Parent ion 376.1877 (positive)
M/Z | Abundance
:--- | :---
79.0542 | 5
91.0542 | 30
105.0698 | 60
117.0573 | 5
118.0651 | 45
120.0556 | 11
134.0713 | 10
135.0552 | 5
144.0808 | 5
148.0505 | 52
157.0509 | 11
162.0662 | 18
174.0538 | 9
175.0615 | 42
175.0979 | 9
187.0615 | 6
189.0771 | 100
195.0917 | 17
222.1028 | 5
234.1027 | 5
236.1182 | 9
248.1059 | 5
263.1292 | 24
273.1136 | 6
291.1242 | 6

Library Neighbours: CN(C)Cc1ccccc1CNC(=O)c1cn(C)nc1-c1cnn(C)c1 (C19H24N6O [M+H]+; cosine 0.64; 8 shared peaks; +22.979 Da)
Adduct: [M+H]+
Formula: C20H21N7O
Fragments: 189.0771 C9H9N4O+, 118.0651 C8H8N+, 105.0698 C8H9+
Groups: amide; benzene ring; pyrazole
Smiles: Cn1cc(-c2nn(C)cc2C(=O)NCc2cccc(Cn3cccn3)c2)cn1
Instrument: Orbitrap ID-X
Collision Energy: NCE 60
